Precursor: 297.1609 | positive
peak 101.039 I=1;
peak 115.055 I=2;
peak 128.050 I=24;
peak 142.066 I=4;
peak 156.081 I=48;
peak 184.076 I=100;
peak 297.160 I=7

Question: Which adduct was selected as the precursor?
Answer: [M+H]+
Question: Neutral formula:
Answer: C18H20N2O2
Question: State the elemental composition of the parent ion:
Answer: C18H21N2O2+
Question: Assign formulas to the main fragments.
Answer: 184.076 C12H10NO+; 156.081 C11H10N+; 142.066 C10H8N+; 128.050 C9H6N+
Question: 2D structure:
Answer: O=C(CCc1ccc2ccccc2n1)N1CC(O)C2(CC2)C1
Question: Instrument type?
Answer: Bruker timsTOF Pro 2
Question: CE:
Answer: 20/40/60 eV combined
Question: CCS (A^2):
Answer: 173.9
